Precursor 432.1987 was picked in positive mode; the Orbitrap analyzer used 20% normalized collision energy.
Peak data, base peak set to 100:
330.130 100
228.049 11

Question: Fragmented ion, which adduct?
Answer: [M+H]+
Question: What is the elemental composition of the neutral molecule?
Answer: C24H27F2NO4
Question: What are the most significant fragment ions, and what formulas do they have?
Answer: 330.130 C19H18F2NO2+
Question: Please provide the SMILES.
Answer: CC1=C(C(=O)OCC2CCCO2)C(c2ccc(F)c(F)c2)C2=C(CC(C)(C)CC2=O)N1
